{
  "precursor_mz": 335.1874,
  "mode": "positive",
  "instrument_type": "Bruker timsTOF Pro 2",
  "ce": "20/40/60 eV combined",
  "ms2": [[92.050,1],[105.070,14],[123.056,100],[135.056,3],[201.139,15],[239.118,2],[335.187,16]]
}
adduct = [M+H]+
formula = C20H22N4O
groups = amide, benzene ring, pyridine, pyrazole
smiles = Cc1cccc(CN(Cc2ccccn2)C(=O)c2cnn(C)c2C)c1
name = 1,5-dimethyl-N-[(3-methylphenyl)methyl]-N-[(pyridin-2-yl)methyl]-1H-pyrazole-4-carboxamide
